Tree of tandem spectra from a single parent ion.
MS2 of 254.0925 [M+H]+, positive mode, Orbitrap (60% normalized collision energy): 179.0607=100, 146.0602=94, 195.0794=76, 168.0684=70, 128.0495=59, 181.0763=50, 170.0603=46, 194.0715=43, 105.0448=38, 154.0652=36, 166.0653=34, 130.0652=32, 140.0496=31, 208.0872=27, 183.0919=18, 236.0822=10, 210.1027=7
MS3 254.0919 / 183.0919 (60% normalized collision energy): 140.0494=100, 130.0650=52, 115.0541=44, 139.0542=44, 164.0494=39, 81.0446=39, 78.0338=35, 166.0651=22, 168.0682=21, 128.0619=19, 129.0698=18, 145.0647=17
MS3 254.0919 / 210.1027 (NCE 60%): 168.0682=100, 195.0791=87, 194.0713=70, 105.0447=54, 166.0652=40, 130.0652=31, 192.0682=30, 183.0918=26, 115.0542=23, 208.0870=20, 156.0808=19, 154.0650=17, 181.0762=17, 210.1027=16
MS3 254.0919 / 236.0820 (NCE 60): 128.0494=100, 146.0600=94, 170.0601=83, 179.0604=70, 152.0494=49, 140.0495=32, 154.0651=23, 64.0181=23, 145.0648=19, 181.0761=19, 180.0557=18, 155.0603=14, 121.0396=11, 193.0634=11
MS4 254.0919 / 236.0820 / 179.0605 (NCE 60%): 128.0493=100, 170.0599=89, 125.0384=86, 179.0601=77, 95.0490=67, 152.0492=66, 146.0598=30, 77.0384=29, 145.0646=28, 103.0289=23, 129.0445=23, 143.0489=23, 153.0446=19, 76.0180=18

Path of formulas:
C14H12N3O2+, minus CO2 gives C13H12N3+
C14H12N3O2+, minus H2O gives C14H10N3O+, minus C2H3NO gives C12H7N2+
formula	C14H11N3O2
smiles	Cn1nc(C(=O)O)c2c(-c3ccccc3)ccnc21
